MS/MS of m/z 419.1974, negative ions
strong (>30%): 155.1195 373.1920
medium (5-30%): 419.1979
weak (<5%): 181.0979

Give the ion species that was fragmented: [M+HCOO]-
Predicted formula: C16H30N4O4S
For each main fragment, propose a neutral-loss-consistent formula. 373.1920 C16H29N4O4S-; 155.1195 C8H15N2O-
Top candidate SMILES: N(CC(=O)NC1CCCCC1)C(=O)NCC1CCN(S(C)(=O)=O)CC1
MS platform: Bruker timsTOF Pro 2
Collision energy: 20/40/60 eV combined
Collision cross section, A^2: 199.5
